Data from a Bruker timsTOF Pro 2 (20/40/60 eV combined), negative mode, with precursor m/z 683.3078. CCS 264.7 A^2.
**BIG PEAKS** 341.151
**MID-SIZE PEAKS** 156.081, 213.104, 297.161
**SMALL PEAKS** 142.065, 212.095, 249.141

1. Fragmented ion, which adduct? [2M-H]-
2. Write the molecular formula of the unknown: C19H22N2O4
3. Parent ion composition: C38H43N4O8-
4. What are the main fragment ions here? 341.151 C19H21N2O4-; 297.161 C18H21N2O2-; 213.104 C13H13N2O-; 156.081 C11H10N-
5. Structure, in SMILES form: C(C(=O)O)N(C(=O)c1ccc(-c2ccccc2)n1C)C1CCOCC1
